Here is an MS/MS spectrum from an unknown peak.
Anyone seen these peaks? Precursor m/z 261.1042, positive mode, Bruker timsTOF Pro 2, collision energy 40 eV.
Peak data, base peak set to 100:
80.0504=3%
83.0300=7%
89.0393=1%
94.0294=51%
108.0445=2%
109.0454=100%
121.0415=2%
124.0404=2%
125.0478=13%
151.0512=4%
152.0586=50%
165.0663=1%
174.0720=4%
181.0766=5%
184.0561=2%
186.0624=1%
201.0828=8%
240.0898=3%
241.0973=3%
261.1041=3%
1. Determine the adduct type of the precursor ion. [M+H]+
2. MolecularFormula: C14H13FN2O2
3. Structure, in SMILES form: COC(=O)c1cncc(NCc2ccc(F)cc2)c1
